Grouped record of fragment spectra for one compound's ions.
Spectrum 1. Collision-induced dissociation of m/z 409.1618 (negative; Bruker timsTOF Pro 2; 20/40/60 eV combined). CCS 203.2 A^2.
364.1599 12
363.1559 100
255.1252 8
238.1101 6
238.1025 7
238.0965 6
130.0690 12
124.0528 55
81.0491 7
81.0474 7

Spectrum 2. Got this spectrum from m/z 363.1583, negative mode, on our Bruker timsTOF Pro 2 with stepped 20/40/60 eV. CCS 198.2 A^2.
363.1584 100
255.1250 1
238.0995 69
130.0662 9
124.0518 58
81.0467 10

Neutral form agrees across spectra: 364.1636 from 409.1618 as [M+HCOO]-, 364.1656 from 363.1583 as [M-H]-.
Formula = C19H20N6O2
Fragments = from the [M+HCOO]- precursor, 363.1559 C19H19N6O2-; 255.1252 C14H15N4O-; 124.0528 C5H6N3O-; 81.0474 C4H5N2-
Smiles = Cc1cc(C(=O)NCc2ccc3c(c2)CN(C(=O)c2cc(C)n[nH]2)C3)[nH]n1
